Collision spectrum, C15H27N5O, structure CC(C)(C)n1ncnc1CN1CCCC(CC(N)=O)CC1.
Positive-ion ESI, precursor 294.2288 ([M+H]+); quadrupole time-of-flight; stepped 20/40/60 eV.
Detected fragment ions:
s (over 30%): [169.134 238.167]
m (5 to 30%): [95.086 110.097 124.112 126.092 140.107 152.107 294.229]
w (up to 5%): [79.055 81.070 84.081 98.097 123.081]
Ion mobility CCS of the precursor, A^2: 171.0
